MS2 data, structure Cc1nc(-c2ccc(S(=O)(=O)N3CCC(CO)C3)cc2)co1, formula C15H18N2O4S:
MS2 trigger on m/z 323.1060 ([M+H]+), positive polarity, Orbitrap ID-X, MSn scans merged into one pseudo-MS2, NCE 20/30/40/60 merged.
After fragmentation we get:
strong: m/z 63.0229 [C5H3+], 89.0385, 146.0600 [C9H8NO+], 158.0600 [C10H8NO+], 186.0662, 222.0219 [C10H8NO3S+], 323.1063 [C15H19N2O4S+]
medium: m/z 43.0178 [C2H3O+], 82.0650 [C5H8N+], 84.0806 [C5H10N+], 90.0338, 100.0756 [C5H10NO+], 117.0334, 174.0550, 176.0706, 305.0957 [C15H17N2O3S+]
